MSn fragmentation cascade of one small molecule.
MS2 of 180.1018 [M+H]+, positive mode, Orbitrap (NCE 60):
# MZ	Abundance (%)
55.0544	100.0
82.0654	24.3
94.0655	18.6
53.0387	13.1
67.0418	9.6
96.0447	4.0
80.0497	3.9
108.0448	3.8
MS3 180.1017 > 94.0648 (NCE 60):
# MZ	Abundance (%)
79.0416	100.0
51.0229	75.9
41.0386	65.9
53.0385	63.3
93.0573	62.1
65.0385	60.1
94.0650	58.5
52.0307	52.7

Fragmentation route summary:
C10H14NO2+ -(C4H6O2)-> C6H8N+
{"formula": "C10H13NO2", "smiles": "Cc1c(C(=O)O)ccn1CC1CC1"}
